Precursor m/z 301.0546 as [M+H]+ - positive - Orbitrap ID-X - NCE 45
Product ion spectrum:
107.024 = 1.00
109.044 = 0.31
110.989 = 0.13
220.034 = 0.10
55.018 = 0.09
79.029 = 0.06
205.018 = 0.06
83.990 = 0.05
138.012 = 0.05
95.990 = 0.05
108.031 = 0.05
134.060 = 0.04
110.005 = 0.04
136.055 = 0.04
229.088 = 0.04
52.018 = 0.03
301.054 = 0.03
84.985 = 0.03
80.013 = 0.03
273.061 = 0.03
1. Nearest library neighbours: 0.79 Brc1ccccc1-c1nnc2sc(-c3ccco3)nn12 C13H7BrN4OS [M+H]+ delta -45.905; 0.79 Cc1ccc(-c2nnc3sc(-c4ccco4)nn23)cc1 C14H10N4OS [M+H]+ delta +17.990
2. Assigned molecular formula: C14H9FN4OS
3. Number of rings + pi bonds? 12
4. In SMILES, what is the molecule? Fc1ccc(Cc2nnc3sc(-c4ccco4)nn23)cc1
